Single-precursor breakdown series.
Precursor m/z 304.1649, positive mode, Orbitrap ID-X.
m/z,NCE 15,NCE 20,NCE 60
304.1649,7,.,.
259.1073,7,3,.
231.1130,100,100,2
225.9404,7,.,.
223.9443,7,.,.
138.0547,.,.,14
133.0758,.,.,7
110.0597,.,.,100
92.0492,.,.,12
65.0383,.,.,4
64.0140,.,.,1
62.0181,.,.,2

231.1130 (C13H15N2O2+) rules the low-energy spectrum, and 110.0597 (C6H8NO+) rules the high-energy one.
Q: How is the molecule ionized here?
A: [M+H]+
Q: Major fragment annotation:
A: 231.1130 C13H15N2O2+, 138.0547 C7H8NO2+, 110.0597 C6H8NO+, 92.0492 C6H6N+
Q: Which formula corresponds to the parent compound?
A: C16H21N3O3
Q: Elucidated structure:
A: Cc1cccc(C(=O)N2C(C(=O)N(C)C)CC3OCCC32)n1
